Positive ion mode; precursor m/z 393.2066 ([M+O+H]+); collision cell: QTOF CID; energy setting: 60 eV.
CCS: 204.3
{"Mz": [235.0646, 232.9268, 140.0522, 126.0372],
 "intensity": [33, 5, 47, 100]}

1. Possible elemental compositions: C18H28N6OS (-0.3 ppm), C19H34Cl2N2O (-1.1 ppm), C13H28F4N6S (+3.1 ppm), C17H32F4O2S (-4.0 ppm), C10H24F4N10O (-7.1 ppm); 55 CHNOPSFCl formulas within 10 ppm
2. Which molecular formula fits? C18H28N6OS
3. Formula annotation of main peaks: 235.0646 C10H11N4OS+; 140.0522 C7H10NS+; 126.0372 C6H8NS+
4. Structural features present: tertiary amine; urea; piperazine; pyrazole; thiazole
5. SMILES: CC(C)(C)n1cc(NC(=O)N2CCN(Cc3csc(CC)n3)CC2)cn1
